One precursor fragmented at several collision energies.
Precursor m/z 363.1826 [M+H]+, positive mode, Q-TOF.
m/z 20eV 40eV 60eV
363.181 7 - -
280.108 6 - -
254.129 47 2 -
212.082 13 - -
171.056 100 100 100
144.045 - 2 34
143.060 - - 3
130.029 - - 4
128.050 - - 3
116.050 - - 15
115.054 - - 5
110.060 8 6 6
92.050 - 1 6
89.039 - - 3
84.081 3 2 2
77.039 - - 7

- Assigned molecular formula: C21H22N4O2
- Resolved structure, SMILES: Cc1ccc(OC2CCN(C(=O)c3c[nH]nc3-c3ccccc3)CC2)nc1
